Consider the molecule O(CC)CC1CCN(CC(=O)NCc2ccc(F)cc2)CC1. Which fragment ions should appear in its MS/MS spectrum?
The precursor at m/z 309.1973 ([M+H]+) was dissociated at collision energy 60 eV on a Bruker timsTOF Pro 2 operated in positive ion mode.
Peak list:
S > 30 %: [82.0652 / 94.0652 / 95.0732 / 109.0451 / 110.0967]
M 5–30 %: [67.0542 / 68.0494 / 77.0385 / 79.0543 / 80.0494 / 81.0569 / 81.0696 / 83.0290 / 108.0812 / 112.1120 / 156.1392]
CCS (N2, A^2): 179.4
